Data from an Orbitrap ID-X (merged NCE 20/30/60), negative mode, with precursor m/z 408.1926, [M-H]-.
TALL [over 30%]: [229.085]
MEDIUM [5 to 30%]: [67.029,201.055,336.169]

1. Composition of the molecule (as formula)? C23H27N3O4
2. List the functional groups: amide; benzene ring; imidazole
3. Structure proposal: n1ccn(CCCNC(=O)C(C)Oc2ccc3c4c(c(=O)oc3c2C)CCCC4)c1
